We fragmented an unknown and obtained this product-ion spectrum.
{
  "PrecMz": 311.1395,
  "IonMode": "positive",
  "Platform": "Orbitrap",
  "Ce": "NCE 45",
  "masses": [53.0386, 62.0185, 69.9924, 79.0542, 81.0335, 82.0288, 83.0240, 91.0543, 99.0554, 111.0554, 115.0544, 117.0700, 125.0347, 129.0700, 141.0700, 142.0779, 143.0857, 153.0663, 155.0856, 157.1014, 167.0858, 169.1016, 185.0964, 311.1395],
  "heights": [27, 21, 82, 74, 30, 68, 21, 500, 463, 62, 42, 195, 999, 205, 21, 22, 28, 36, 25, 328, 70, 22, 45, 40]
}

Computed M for [M+H]+: 311.1395 - 1.0073 = 310.1322
Neutral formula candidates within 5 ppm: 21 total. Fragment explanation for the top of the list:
C18H18N2O3 +1.6 ppm, 99%
C8H16F2N8O3 +2.8 ppm, 99%
C8H19FN8O2S -4.3 ppm, 100%
C12H19N6O2P +4.9 ppm, 99%
Tie-break: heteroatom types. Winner C18H18N2O3 (+1.6 ppm, RDBE 11); runner-up C8H19FN8O2S needs more element kinds.
Explaining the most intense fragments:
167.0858 C13H11+, loss of C5H8N2O3
157.1014 C12H13+, loss of C6H6N2O3
129.0700 C10H9+, loss of C8H10N2O3
125.0347 C5H5N2O2+, loss of C13H14O
117.0700 C9H9+, loss of C9H10N2O3
99.0554 C4H7N2O+, loss of C14H12O2
91.0543 C7H7+, loss of C11H12N2O3; benzyl/tropylium
79.0542 C6H7+, loss of C12H12N2O3
69.9924 C2NO2+, loss of C16H19NO
We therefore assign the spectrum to n1oc(C)cc1N1C(=O)C2CCC(c3ccccc3)CC2C1=O, a compound of formula C18H18N2O3.
